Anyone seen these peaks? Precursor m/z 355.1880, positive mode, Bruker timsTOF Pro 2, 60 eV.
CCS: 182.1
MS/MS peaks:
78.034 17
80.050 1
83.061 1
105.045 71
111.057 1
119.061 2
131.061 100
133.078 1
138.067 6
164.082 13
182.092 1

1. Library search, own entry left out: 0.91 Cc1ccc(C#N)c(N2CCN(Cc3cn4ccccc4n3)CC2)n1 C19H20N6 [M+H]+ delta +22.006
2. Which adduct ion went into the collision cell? [M+H]+
3. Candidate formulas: C18H22N6O2 (+0.8 ppm), C16H35O2PS2 (-2.5 ppm), C15H26ClF3N4 (+2.6 ppm), C26H23F (+6.6 ppm), C16H32Cl2N2O2 (-9.5 ppm); 51 CHNOPSFCl formulas within 10 ppm
4. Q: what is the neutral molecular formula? C18H22N6O2
5. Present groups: tertiary amine; pyridine; morpholine; imidazole
6. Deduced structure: c1cccn2cc(CN3CCOC(CNc4nccn(C)c4=O)C3)nc12
